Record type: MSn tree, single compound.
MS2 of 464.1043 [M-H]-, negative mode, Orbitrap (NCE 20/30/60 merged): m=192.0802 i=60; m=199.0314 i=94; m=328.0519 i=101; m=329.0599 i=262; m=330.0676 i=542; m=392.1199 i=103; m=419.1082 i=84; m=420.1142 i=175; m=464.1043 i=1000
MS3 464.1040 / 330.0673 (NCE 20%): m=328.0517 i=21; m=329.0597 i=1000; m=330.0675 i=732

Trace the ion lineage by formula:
C29H19ClNO3-, minus C8H6O2 gives C21H13ClNO-
{"formula": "C29H20ClNO3", "smiles": "O=C(O)c1cccc(CN2C(=O)C(=C(c3ccccc3)c3ccc(Cl)cc3)c3ccccc32)c1"}
